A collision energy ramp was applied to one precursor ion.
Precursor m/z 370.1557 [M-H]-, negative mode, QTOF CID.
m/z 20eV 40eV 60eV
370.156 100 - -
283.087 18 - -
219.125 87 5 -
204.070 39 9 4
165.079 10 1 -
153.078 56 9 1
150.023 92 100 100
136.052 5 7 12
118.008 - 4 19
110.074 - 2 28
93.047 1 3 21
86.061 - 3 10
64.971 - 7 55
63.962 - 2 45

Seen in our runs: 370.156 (C15H24N5O4S-) tops the low-energy scan, 150.023 (C4H8NO3S-) tops the high-energy scan.
Which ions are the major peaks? 283.087 C11H15N4O3S-; 219.125 C11H15N4O-; 204.070 C8H14NO3S-; 165.079 C7H9N4O-; 153.078 C6H9N4O-; 150.023 C4H8NO3S-; 136.052 C6H6N3O-; 93.047 C5H5N2-. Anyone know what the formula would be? C15H25N5O4S. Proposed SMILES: O=C(NCCc1cn[nH]c1)N1CCCC(S(=O)(=O)N2CCOCC2)C1.
